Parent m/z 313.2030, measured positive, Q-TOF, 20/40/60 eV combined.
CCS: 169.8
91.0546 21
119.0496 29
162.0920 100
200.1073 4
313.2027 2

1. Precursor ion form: [M+H]+
2. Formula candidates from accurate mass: C18H24N4O (+2.3 ppm), C16H29N2O2P (-3.0 ppm), C10H28N6O3S (+4.4 ppm); 20 CHNOPSFCl formulas within 10 ppm
3. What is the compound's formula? C18H24N4O
4. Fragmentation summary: 200.1073 C13H14NO+, 162.0920 C10H12NO+, 119.0496 C8H7O+, 91.0546 C7H7+
5. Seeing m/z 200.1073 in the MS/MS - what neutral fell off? C5H11N3
6. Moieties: amide, tertiary amine, benzene ring, piperidine, pyrazole
7. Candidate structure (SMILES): C1(n2cccn2)CCCN(C(=O)c2ccccc2CN(C)C)C1
